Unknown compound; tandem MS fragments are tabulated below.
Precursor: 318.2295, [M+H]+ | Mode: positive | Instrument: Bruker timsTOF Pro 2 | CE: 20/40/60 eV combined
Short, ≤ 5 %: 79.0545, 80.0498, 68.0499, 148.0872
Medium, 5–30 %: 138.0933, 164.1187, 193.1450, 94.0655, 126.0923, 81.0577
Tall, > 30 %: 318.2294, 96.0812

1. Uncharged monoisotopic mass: 317.2216
2. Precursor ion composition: C17H28N5O+
3. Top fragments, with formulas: 164.1187 C9H14N3+; 138.0933 C8H12NO+; 96.0812 C6H10N+
4. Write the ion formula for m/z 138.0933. C8H12NO+
5. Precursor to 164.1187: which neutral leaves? C8H14N2O
6. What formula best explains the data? C17H27N5O
7. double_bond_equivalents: 7
8. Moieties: secondary amine
9. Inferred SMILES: CC(C)c1nc2n(n1)CC(NCc1ncc(C(C)(C)C)o1)CC2
